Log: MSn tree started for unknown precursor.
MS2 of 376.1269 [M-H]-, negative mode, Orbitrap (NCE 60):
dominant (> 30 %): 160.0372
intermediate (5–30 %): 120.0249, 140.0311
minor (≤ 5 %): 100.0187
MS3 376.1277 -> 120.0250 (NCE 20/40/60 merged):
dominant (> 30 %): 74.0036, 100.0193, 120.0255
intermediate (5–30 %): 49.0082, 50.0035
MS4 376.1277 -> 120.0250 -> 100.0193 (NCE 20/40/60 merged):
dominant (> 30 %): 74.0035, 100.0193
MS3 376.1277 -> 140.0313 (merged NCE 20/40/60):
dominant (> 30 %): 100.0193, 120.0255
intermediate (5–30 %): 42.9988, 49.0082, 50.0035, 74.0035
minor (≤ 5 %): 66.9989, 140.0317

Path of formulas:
C19H17F3N3O2- -(C12H14F2N2O2)-> C7H3FN- -(FH)-> C7H2N-
C19H17F3N3O2- -(C12H13FN2O2)-> C7H4F2N-
What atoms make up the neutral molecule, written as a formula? C19H18F3N3O2
Identify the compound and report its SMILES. N(C(=O)NCC1CC(=O)N(c2ccccc2)C1)c1ccccc1C(F)(F)F
